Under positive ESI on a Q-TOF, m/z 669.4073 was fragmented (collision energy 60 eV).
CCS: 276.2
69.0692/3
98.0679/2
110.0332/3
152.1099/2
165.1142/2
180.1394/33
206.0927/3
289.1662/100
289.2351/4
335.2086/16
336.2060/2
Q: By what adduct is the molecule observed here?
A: [2M+H]+
Q: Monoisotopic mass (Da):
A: 334.2005
Q: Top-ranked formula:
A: C17H26N4O3
Q: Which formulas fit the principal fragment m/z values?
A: 335.2086 C17H27N4O3+, 289.1662 C15H21N4O2+, 180.1394 C11H18NO+, 110.0332 C4H4N3O+
Q: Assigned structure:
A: C1CN(C(=O)C2(C)CCC2)CCC1n1cnc(C(=O)OCC)c1N
